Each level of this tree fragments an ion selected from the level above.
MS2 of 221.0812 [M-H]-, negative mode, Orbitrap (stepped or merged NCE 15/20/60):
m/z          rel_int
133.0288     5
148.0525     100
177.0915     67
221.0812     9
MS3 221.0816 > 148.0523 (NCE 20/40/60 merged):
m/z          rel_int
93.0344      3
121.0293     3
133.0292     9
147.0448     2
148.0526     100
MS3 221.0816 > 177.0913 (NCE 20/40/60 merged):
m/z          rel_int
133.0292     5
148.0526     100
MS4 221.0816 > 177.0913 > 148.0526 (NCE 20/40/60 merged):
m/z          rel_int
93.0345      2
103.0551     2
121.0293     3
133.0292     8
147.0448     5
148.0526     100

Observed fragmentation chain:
C12H13O4- -(C3H5O2)-> C9H8O2-
C12H13O4- -(CO2)-> C11H13O2- -(C2H5)-> C9H8O2-
formula: C12H14O4
smiles: c12ccc(OCC)cc1CC(C(=O)O)CO2
